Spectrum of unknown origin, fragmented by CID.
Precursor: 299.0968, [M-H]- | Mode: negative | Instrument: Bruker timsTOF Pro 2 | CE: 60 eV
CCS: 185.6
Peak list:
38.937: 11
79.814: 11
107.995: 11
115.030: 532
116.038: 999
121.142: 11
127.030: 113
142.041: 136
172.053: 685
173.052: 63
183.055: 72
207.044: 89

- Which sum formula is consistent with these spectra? C15H16N4OS
- Identify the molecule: N-[(2-ethyl-1,3-thiazol-5-yl)methyl]-N-methyl-1H-1,3-benzodiazole-5-carboxamide
- In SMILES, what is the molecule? CCc1ncc(CN(C)C(=O)c2ccc3[nH]cnc3c2)s1
